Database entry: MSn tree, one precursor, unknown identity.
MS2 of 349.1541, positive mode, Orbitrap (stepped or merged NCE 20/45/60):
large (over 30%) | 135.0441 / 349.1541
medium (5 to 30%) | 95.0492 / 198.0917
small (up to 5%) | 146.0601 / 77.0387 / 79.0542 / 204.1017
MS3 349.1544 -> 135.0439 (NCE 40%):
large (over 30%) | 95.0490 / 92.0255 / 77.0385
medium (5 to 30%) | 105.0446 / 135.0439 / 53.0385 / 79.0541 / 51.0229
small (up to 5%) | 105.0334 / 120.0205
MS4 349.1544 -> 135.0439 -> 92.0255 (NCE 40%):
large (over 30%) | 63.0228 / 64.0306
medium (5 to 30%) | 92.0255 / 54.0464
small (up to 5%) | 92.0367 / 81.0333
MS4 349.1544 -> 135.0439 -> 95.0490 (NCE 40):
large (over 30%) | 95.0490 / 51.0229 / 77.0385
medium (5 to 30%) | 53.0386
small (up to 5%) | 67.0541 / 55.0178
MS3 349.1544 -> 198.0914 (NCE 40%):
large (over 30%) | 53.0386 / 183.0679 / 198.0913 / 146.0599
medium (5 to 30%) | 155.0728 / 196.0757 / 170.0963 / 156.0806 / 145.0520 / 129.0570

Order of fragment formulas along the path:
C21H21N2O3+ -(C13H14N2O)-> C8H7O2+ -(C2H3O)-> C6H4O+
C21H21N2O3+ -(C13H14N2O)-> C8H7O2+ -(C2O)-> C6H7O+
C21H21N2O3+ -(C8H9NO2)-> C13H12NO+
adduct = [M+H]+
formula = C21H20N2O3
smiles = COc1ccccc1C(=O)N1CCC(Oc2cccc3cccnc23)C1
